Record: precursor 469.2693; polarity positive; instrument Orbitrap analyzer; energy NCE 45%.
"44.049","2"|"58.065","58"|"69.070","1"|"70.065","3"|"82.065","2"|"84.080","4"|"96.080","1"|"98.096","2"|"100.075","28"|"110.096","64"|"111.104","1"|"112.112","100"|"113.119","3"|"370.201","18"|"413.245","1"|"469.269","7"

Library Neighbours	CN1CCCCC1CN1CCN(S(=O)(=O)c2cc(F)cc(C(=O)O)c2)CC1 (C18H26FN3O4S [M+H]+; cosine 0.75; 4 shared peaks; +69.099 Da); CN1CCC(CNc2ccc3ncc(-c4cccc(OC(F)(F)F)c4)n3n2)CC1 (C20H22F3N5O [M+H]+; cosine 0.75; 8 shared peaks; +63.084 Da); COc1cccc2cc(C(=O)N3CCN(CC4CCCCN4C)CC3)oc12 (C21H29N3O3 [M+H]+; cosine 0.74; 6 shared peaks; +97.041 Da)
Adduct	[M+H]+
Neutral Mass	468.2624
Formula	C27H36N2O5
Diagnostic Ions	84.080 = tetrahydropyridinium (piperidine type)
Rdbe	11
Class	Organoheterocyclic compounds / Benzoxazepines
Smiles	CCC(=O)N1CCOc2c(cc(-c3ccc(OC)c(OC)c3)cc2OCC2CCCN(C)C2)C1
Name	I-CBP112
